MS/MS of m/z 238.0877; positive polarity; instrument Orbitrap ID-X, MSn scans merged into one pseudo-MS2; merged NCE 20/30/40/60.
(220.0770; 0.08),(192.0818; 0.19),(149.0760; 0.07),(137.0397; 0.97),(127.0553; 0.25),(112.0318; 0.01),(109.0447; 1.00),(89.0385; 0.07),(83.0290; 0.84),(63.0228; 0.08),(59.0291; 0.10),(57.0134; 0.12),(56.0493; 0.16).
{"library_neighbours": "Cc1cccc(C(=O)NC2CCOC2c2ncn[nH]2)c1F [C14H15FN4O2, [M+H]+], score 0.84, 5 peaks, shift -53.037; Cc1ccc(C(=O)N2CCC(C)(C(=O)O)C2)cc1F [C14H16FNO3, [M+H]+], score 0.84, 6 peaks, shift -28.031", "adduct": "[M+H]+", "formula": "C12H12FNO3", "fragments": "220.0770 C12H11FNO2+; 192.0818 C11H11FNO+; 137.0397 C8H6FO+; 109.0447 C7H6F+; 89.0385 C7H5+; 56.0493 C3H6N+", "smiles": "Cc1cc(F)cc(C(=O)NC2(C(=O)O)CC2)c1"}
